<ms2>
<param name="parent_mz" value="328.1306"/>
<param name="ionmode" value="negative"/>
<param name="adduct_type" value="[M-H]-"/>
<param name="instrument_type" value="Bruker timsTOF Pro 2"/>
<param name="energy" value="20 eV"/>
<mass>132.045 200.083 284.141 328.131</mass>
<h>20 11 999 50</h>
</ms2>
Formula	C17H19N3O4
Smiles	O=C(O)Cc1cccc(NC(=O)c2ccn(C3CCOCC3)n2)c1
